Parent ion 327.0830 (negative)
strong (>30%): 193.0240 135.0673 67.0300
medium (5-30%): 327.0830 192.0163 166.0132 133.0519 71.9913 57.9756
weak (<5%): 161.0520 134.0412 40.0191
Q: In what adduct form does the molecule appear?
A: [M-H]-
Q: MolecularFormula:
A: C15H13FN6S
Q: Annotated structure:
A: Fc1ccc(-c2cn3nc(NCCn4ccnc4)sc3n2)cc1
Q: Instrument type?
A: Orbitrap ID-X, MSn scans merged into one pseudo-MS2
Q: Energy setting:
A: merged NCE 20/30/40/60
